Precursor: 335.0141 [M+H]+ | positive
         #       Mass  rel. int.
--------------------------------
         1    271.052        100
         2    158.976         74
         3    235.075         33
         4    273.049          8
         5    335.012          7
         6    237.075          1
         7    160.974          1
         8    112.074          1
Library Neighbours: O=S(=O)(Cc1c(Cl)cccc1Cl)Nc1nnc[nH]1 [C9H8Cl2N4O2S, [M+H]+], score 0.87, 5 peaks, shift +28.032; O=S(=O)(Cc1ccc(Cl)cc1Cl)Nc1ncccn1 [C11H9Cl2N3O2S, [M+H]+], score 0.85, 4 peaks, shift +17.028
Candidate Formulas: C14H13ClF2OS2 (+1.1 ppm), C11H12Cl2N4O2S (+3.1 ppm), C16H4FN4O2P (+3.7 ppm), C9H13F2O7PS (-5.8 ppm), C12H15O5PS2 (-9.1 ppm); 115 CHNOPSFCl formulas within 10 ppm
Formula: C11H12Cl2N4O2S
Smiles: Cc1nc(NS(=O)(=O)Cc2c(Cl)cccc2Cl)n(C)n1
Instrument: Bruker timsTOF Pro 2
Collision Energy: 20 eV
Ccs: 161.6
